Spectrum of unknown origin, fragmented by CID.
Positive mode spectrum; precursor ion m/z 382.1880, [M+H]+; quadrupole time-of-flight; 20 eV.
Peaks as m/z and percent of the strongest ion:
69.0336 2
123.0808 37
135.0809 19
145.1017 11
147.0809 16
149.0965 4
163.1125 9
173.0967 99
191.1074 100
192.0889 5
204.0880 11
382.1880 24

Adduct [M+H]+ -> M = 382.1880 - 1.0073 = 381.1807 Da
Taking C20H23N5O3 from the 60 candidates at 10 ppm (+1.7 ppm error, RDBE 12).
Working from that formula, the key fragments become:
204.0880 C9H10N5O+, loss of C11H14O2
191.1074 C12H15O2+, loss of C8H9N5O
173.0967 C12H13O+, loss of C8H11N5O2
147.0809 C10H11O+, loss of C10H13N5O2
145.1017 C11H13+, loss of C9H11N5O3
135.0809 C9H11O+, loss of C11H13N5O2
123.0808 C8H11O+, loss of C12H13N5O2
Record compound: 5,7-dimethyl-N-{[4-methyl-2-(oxolan-3-yloxy)phenyl]methyl}-[1,2,4]triazolo[1,5-a]pyrimidine-2-carboxamide [C20H23N5O3] Cc1ccc(CNC(=O)c2nc3nc(C)cc(C)n3n2)c(OC2CCOC2)c1
